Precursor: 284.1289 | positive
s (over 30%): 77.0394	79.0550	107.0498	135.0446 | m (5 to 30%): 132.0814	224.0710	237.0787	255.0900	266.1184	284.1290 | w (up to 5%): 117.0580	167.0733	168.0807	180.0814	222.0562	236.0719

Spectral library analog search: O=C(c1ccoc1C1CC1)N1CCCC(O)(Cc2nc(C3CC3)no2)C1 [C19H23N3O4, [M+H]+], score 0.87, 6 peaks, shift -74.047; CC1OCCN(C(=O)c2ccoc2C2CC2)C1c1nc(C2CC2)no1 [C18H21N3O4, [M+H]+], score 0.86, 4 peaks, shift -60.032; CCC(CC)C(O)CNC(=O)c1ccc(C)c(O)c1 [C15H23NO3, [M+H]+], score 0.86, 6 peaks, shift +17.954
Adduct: [M+H]+
Theoretical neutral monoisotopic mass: 283.1208
Which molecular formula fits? C17H17NO3
Main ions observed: 135.0446 C8H7O2+, 132.0814 C9H10N+, 107.0498 C7H7O+, 79.0550 C6H7+, 77.0394 C6H5+
Proposed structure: O=C(c1ccoc1C1CC1)N1c2ccccc2CC1CO
Instrument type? Bruker timsTOF Pro 2
Which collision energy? 20/40/60 eV combined
Collision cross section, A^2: 165.1
